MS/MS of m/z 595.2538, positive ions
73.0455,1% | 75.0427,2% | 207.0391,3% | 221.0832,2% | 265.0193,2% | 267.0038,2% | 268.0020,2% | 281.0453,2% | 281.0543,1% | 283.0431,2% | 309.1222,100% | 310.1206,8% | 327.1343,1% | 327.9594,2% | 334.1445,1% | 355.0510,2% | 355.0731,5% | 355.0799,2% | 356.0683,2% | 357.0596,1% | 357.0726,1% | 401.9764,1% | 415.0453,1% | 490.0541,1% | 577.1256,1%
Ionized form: [2M+Na]+
Monoisotopic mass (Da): 286.1317
What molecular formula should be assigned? C16H18N2O3
Name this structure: 1-[2-(1H-indol-1-yl)acetyl]piperidine-3-carboxylic acid
Putative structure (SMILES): O=C(O)C1CCCN(C(=O)Cn2ccc3ccccc32)C1
MS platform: Bruker timsTOF Pro 2
Collision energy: 20/40/60 eV combined
CCS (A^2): 220.9
